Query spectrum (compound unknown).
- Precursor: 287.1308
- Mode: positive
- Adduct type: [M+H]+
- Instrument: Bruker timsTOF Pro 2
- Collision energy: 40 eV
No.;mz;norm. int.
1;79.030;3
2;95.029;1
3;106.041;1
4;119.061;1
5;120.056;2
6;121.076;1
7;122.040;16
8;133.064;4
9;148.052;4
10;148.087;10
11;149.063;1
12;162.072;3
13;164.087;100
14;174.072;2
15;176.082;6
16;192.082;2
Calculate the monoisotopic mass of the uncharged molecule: 286.1230
Give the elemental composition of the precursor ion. C15H16FN4O+
Major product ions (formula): 176.082 C9H10N3O+; 164.087 C10H11FN+; 148.087 C8H10N3+; 148.052 C7H6N3O+; 122.040 C7H5FN+
What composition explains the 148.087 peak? C8H10N3+
What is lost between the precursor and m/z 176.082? C6H6FN
What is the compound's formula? C15H15FN4O
Unsaturation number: 10
Identify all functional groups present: lactam, aniline nitrogen, benzene ring, aryl fluoride
Structure, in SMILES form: c1(F)ccccc1N1CCCC(Nc2cnccn2)C1=O
